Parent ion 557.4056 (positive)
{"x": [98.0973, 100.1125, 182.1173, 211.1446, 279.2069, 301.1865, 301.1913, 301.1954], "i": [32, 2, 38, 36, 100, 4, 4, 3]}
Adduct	[2M+H]+
Neutral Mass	278.1994
Formula	C16H26N2O2
Precursor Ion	C32H53N4O4+
Fragments	279.2069 C16H27N2O2+, 211.1446 C11H19N2O2+, 182.1173 C10H16NO2+, 98.0973 C6H12N+
Smiles	C=C(C)CN(CC)C(=O)C1CC(=O)N(C2CCCC2)C1
Instrument	Bruker timsTOF Pro 2
Collision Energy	40 eV
Ccs	244.0
